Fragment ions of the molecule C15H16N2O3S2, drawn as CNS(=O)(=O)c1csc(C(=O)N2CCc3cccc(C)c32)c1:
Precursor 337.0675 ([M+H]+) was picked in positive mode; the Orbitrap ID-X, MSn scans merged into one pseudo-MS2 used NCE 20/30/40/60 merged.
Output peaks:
68.0494(37)
70.9949(20)
81.9871(46)
82.9949(100)
174.9519(35)
203.9784(97)
242.0635(20)
337.0673(23)
